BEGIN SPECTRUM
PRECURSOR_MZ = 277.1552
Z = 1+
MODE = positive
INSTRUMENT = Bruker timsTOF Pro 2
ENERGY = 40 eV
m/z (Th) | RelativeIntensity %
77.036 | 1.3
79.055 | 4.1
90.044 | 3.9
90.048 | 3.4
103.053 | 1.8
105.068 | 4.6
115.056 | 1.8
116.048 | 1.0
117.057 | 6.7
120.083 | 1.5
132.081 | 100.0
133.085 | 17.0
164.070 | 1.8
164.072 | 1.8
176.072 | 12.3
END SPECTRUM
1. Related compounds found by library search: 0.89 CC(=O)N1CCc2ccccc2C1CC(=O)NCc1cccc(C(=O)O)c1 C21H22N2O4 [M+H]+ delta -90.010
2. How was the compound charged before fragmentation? [M+H]+
3. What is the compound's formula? C15H20N2O3
4. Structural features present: amide, carbamate, benzene ring
5. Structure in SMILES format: CCC(C)C(=O)NCc1ccc(N2CCOC2=O)cc1
